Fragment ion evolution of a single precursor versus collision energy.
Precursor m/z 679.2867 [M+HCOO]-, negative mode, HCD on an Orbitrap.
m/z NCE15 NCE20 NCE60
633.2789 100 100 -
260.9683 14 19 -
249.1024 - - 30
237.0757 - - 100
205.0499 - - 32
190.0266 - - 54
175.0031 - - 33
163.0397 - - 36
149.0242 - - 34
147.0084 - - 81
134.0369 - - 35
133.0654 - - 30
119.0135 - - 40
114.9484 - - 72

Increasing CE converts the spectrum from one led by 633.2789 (C35H41N2O9-) to one led by 237.0757 (C12H13O5-).
Q: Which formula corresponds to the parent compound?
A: C35H42N2O9
Q: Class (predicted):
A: Alkaloids and derivatives / Yohimbine alkaloids
Q: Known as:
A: rescinnamine
Q: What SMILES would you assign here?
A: COC(=O)C1C2CC3c4[nH]c5cc(OC)ccc5c4CCN3CC2CC(OC(=O)C=Cc2cc(OC)c(OC)c(OC)c2)C1OC
Q: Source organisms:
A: Rauvolfia serpentina, Vinca major, Rauvolfia mannii, among others
